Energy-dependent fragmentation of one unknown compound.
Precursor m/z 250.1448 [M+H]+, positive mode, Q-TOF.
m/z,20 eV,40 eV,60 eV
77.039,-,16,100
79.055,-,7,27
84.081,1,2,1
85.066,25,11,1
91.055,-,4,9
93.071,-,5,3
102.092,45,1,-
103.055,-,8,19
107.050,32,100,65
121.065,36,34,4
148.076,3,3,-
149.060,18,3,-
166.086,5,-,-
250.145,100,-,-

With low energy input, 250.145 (C14H20NO3+) is the prominent product ion; with high energy input, 77.039 (C6H5+) is.
{"fragments": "149.060 C9H9O2+; 121.065 C8H9O+; 107.050 C7H7O+; 103.055 C8H7+; 102.092 C5H12NO+; 85.066 C5H9O+; 79.055 C6H7+; 77.039 C6H5+", "formula": "C14H19NO3", "name": "3-(2-hydroxyphenyl)-N-(3-methyloxolan-3-yl)propanamide", "smiles": "CC1(NC(=O)CCc2ccccc2O)CCOC1"}
